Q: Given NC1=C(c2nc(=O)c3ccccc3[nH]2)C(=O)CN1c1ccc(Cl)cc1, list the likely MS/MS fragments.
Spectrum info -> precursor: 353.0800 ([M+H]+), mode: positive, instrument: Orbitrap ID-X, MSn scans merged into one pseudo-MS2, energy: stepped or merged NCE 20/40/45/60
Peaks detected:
Large (>30%):
65.038	92.049	120.044	140.026	235.027	253.037	353.079
Medium (5-30%):
68.013
